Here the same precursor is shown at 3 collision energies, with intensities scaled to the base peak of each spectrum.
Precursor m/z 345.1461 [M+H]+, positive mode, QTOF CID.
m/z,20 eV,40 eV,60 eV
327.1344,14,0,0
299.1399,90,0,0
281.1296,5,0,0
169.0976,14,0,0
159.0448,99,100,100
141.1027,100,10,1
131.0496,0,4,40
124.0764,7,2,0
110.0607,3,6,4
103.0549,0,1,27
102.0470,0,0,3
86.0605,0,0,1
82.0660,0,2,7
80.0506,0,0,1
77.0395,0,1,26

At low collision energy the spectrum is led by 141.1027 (C7H13N2O+); at high energy, 159.0448 (C10H7O2+) takes over.
Fragment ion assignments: 327.1344 C18H19N2O4+, 299.1399 C17H19N2O3+, 169.0976 C8H13N2O2+, 159.0448 C10H7O2+, 141.1027 C7H13N2O+, 131.0496 C9H7O+, 103.0549 C8H7+, 77.0395 C6H5+. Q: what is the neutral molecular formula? C18H20N2O5. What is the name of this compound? (2S,5S)-1-(7-methyl-1-benzofuran-3-carbonyl)-5-(methylcarbamoyl)piperidine-2-carboxylic acid. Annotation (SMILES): CNC(=O)C1CCC(C(=O)O)N(C(=O)c2coc3c(C)cccc23)C1.
